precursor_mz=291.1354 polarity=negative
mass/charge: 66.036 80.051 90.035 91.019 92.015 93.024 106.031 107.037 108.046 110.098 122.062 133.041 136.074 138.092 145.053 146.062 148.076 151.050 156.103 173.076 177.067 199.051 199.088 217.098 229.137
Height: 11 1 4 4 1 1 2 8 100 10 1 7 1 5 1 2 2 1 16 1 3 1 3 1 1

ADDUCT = [M-H]-
FORMULA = C15H20N2O4
FRAGMENTS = 156.103 C8H14NO2-; 138.092 C8H12NO-; 133.041 C7H5N2O-; 110.098 C7H12N-; 108.046 C6H6NO-; 107.037 C6H5NO-; 90.035 C6H4N-; 66.036 C4H4N-
SMILES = Cc1ccc(C(=O)N2CCCCC2CCC(=O)O)c(=O)[nH]1
INSTRUMENT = Bruker timsTOF Pro 2
COLLISION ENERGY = 60 eV
CCS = 167.5
